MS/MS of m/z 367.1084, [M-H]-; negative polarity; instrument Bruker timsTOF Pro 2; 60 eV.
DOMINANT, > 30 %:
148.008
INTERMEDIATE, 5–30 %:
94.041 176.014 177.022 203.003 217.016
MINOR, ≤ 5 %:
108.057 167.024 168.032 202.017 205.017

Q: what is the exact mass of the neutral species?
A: 368.1152
Q: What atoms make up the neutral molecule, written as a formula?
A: C18H17ClN6O
Q: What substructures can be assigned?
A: amide; benzene ring; piperazine; pyrazole; pyrimidine; aryl chloride
Q: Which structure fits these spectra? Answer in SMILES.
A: C1CN(C(=O)c2c[nH]nc2-c2ccc(Cl)cc2)CCN1c1ncccn1
